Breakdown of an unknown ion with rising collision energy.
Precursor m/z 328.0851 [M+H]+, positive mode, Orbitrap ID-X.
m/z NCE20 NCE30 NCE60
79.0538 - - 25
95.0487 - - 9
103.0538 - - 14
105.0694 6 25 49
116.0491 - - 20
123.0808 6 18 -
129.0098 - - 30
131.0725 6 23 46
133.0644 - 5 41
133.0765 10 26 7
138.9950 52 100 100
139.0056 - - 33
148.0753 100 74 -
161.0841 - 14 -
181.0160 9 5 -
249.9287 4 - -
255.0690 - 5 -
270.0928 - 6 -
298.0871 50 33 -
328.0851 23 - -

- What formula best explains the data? C17H14ClN3O2
- Which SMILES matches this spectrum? Cc1ccc(-c2nonc2NC(=O)c2cccc(Cl)c2)cc1C
